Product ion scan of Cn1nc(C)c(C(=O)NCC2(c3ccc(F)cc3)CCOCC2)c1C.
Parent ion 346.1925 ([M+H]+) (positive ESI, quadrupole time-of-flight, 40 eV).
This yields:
(346.194 0.14) = C19H25FN3O2+ | (147.062 0.04) = C10H8F+ | (137.071 1.00) = C7H9N2O+ | (135.061 0.03) = C9H8F+ | (111.092 0.59) = C6H11N2+ | (110.084 0.31) = C6H10N2+ | (109.045 0.14) = C7H6F+
Collision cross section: 186.4
